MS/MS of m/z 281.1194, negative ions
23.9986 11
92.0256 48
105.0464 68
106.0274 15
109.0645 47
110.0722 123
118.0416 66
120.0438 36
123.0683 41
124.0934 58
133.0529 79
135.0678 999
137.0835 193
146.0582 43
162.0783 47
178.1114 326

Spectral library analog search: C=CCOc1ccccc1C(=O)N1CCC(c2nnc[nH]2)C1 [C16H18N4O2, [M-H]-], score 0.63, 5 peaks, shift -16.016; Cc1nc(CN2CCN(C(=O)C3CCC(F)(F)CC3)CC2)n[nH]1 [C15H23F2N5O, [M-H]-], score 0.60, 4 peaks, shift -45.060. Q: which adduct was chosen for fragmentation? [M-H]-. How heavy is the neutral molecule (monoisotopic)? 282.1263. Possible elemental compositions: C13H21F3OS (+0.6 ppm), C11H18N6OS (+1.4 ppm), C12H20F2O5 (-4.3 ppm), C16H15FN4 (-5.0 ppm), C13H18F4O2 (+8.4 ppm); 24 CHNOPSFCl formulas within 10 ppm. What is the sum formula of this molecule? C11H18N6OS. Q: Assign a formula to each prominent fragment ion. 137.0835 C6H9N4-; 135.0678 C6H7N4-; 118.0416 C6H4N3-; 110.0722 C5H8N3-; 105.0464 C6H5N2-. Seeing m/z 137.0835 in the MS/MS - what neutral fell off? C5H8N2OS. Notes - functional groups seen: methoxy. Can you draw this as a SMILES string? COCc1nsc(NCc2nnc(C(C)C)n2C)n1. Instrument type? Bruker timsTOF Pro 2. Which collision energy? 60 eV. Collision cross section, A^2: 170.9.
